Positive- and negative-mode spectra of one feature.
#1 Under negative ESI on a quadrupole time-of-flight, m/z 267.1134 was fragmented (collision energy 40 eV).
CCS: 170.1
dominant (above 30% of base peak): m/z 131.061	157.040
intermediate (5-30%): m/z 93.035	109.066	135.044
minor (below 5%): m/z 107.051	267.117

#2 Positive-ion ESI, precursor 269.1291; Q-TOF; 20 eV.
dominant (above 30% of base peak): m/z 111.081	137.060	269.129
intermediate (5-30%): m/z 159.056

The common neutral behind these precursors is 268.1207 from 267.1134 as [M-H]-; 268.1218 from 269.1291 as [M+H]+.
Question: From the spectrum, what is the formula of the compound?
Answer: C16H16N2O2
Question: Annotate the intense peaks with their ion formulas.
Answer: from the [M+H]+ precursor, 159.056 C9H7N2O+, 137.060 C8H9O2+, 111.081 C7H11O+
Question: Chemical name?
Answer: N-[4-(cyanomethyl)phenyl]-2,4,5-trimethylfuran-3-carboxamide
Question: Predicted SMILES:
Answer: Cc1oc(C)c(C(=O)Nc2ccc(CC#N)cc2)c1C
